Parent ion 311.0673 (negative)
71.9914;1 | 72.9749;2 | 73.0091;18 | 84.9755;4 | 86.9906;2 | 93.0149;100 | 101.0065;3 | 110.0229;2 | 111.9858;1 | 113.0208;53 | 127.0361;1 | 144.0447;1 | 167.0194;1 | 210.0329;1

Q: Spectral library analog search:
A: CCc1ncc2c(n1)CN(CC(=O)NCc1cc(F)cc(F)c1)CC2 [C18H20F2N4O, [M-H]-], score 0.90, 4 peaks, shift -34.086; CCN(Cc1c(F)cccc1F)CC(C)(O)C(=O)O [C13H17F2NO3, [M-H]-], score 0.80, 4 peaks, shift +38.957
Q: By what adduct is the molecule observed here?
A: [M-H]-
Q: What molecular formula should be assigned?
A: C14H14F2N2O2S
Q: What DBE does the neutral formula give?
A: 8
Q: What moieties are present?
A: amide, thioether, benzene ring, aryl fluoride
Q: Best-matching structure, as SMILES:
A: o1cc(CSCC(=O)NCc2cc(F)cc(F)c2)c(C)n1
Q: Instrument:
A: Bruker timsTOF Pro 2
Q: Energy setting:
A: 60 eV
Q: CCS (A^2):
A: 178.2
